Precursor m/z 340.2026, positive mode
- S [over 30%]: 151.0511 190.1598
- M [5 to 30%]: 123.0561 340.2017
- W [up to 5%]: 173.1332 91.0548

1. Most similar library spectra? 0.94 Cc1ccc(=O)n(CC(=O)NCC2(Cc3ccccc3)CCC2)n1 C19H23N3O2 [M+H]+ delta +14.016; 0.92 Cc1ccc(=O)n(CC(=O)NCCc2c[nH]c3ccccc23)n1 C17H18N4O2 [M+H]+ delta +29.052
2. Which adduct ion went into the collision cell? [M+H]+
3. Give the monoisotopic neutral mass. 339.1947
4. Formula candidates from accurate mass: C17H26FN3O3 (-1.5 ppm), C20H25N3O2 (+1.9 ppm), C12H30ClN7S (-5.5 ppm), C14H30ClN3O4 (+8.4 ppm), C15H23F2N7 (-8.8 ppm); 29 CHNOPSFCl formulas within 10 ppm
5. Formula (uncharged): C20H25N3O2
6. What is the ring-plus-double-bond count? 10
7. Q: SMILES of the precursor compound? Cc1ccc(=O)n(CC(=O)NCC2(Cc3ccccc3)CCCC2)n1
8. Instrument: Bruker timsTOF Pro 2
9. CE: 20 eV
10. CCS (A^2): 179.0
